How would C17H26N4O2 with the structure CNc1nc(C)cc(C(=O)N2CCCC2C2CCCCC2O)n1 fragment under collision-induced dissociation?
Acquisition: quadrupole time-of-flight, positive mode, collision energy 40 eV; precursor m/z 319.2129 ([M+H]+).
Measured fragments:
> 30 %: m/z 122.0721 [C6H8N3+]
5–30 %: m/z 79.0551 [C6H7+],81.0456,91.0549 [C7H7+],93.0707 [C7H9+],95.0610 [C5H7N2+],107.0863 [C8H11+],124.0878 [C6H10N3+],135.1180 [C10H15+],150.0673 [C7H8N3O+],179.0942 [C8H11N4O+],219.1254 [C11H15N4O+]
